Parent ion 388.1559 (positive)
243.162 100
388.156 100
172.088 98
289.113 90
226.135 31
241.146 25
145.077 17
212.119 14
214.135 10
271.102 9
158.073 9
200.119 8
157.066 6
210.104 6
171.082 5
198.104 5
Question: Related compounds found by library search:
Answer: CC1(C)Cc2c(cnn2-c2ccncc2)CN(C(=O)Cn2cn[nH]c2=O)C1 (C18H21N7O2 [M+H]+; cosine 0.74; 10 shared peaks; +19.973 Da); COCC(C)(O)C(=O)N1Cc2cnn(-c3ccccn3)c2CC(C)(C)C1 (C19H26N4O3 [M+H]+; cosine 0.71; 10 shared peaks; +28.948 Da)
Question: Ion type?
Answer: [M+H]+
Question: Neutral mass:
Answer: 387.1477
Question: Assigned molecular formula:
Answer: C17H21N7O2S
Question: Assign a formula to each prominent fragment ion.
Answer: 289.113 C14H17N4OS+, 243.162 C14H19N4+, 172.088 C10H10N3+
Question: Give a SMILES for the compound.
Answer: Cn1nncc1S(=O)(=O)N1Cc2cnn(-c3ccccn3)c2CC(C)(C)C1
Question: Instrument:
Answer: Bruker timsTOF Pro 2
Question: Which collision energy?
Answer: 20/40/60 eV combined
Question: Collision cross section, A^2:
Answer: 186.2
